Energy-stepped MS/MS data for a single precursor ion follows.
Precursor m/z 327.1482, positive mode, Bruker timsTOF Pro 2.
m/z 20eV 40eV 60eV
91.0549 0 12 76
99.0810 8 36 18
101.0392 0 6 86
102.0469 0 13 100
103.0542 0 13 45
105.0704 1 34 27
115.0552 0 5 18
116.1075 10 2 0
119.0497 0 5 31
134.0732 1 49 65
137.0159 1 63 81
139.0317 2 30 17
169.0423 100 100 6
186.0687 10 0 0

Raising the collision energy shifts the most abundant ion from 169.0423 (C9H10ClO+) to 102.0469 (C8H6+).
adduct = [M+H]+
fragments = 186.0687 C9H13ClNO+; 169.0423 C9H10ClO+; 139.0317 C8H8Cl+; 137.0159 C8H6Cl+; 119.0497 C8H7O+; 115.0552 C9H7+; 105.0704 C8H9+; 103.0542 C8H7+
formula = C16H23ClN2O3
smiles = COCC(NC(=O)NCC1CCOCC1)c1ccc(Cl)cc1
name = 1-[1-(4-chlorophenyl)-2-methoxyethyl]-3-[(oxan-4-yl)methyl]urea
